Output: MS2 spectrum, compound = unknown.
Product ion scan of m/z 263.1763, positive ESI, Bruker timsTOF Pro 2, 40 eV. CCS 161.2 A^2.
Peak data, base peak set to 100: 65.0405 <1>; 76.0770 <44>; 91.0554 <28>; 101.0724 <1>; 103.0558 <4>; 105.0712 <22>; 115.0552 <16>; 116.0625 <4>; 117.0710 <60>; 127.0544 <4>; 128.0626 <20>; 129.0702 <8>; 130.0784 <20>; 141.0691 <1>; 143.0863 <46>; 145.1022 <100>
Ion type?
[M+H]+
Neutral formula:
C15H22N2O2
Best-matching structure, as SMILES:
c1cccc2c1CC(C)(CNC(=O)NCCCO)C2
